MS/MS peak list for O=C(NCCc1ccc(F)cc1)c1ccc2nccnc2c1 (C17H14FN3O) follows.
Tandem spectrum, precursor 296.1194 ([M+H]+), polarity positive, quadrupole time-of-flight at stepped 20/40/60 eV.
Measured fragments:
> 296.1197 100 = C17H15FN3O+
> 130.0533 74
> 157.0404 71 = C9H5N2O+
> 123.0612 55 = C8H8F+
> 103.0549 54
> 129.0456 32
> 77.0388 26 = C6H5+
> 174.0667 15 = C9H8N3O+
> 102.0344 9
> 159.0543 4 = C9H7N2O+
> 97.0455 3 = C6H6F+
Collision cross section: 168.4
